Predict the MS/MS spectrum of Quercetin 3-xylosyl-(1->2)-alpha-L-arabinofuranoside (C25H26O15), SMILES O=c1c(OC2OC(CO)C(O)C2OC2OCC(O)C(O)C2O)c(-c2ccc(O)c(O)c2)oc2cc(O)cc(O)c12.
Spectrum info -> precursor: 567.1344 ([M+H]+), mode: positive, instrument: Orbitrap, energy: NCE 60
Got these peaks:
Peak | m/z | INTENSITY | annotation
1 | 55.0176 | 50 | C3H3O+
2 | 57.0333 | 238 | C3H5O+
3 | 61.0281 | 45 | C2H5O2+
4 | 69.0332 | 198 | C4H5O+
5 | 71.0124 | 51 | C3H3O2+
6 | 73.0281 | 268 | C3H5O2+
7 | 85.0281 | 176 | C4H5O2+
8 | 97.0281 | 192 | C5H5O2+
9 | 115.0388 | 48 | C5H7O3+
10 | 137.0231 | 82 | C7H5O3+
11 | 153.0179 | 100 | C7H5O4+
12 | 165.0181 | 66 | C8H5O4+
13 | 229.0499 | 129 | 
14 | 257.0446 | 99 | C14H9O5+
15 | 285.0403 | 49 | C15H9O6+
16 | 303.0505 | 999 | C15H11O7+
